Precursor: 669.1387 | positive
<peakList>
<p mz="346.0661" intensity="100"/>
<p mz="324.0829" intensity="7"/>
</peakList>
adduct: [2M+Na]+
formula: C14H17N3O2S2
instrument: Bruker timsTOF Pro 2
collision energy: 20 eV
